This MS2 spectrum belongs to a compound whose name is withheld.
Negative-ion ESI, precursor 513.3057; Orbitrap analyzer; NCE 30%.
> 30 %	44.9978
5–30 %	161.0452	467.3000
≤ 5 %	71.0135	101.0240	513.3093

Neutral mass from [M+HCOO]-: 513.3057 - 44.9982 = 468.3075 Da.
My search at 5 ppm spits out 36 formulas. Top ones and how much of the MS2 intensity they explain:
C23H36N10O +0.3 ppm, 100%
C25H47F3S2 +0.8 ppm, 100%
C26H44O7 -2.6 ppm, 100%
Fragment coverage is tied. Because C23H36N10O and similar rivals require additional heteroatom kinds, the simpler C26H44O7 is chosen (-2.6 ppm; RDBE 5).
Interpretation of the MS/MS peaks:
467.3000 C26H43O7-, loss of formic acid from the adduct (CH2O2)
161.0452 C6H9O5-, loss of C21H36O4
101.0240 C4H5O3-, loss of C23H40O6
44.9978 CHO2-, loss of C26H44O7
Natural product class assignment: Terpenoids; Diterpenoids
Output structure CC1(O)CC23CCC4C(C)(C)C(OC5OC(CO)C(O)C(O)C5O)CCC4(C)C2CCC1C3, formula C26H44O7.
